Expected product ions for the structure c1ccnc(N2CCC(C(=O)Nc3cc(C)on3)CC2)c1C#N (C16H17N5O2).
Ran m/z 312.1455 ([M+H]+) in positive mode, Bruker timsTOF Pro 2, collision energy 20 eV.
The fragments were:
Tall	186.1033, 214.0980
Medium	132.0560, 312.1464
Short	267.0950
Collision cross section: 169.8
